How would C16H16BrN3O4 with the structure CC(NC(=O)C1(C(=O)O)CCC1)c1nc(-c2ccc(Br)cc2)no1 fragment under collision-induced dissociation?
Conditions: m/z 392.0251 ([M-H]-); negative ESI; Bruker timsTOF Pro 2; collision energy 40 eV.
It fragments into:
over 30% at m/z 78.9192 [Br-] 98.0610 [C5H8NO-] 248.9669 [C10H6BrN2O-].
5 to 30% at m/z 99.0466 [C5H7O2-] 122.0613 [C7H8NO-] 140.0713 [C7H10NO2-] 149.0730 167.0808 179.9429 179.9455.
up to 5% at m/z 112.0417 [C5H6NO2-] 151.0901 196.9733 [C7H6BrN2-] 348.0326.
